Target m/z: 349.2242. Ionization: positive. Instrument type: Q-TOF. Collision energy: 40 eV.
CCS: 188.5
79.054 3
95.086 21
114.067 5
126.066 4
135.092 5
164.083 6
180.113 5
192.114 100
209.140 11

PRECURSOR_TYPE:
[M+H]+
Which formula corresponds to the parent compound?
C18H28N4O3
Identify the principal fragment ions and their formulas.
209.140 C10H17N4O+; 192.114 C10H14N3O+; 180.113 C9H14N3O+; 164.083 C8H10N3O+; 126.066 C5H8N3O+; 114.067 C4H8N3O+; 95.086 C7H11+
What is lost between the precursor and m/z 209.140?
C8H12O2
Give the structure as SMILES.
Cn1nc(C2CC(O)C(CNC(=O)CC3=CCCCC3)C2)n(C)c1=O
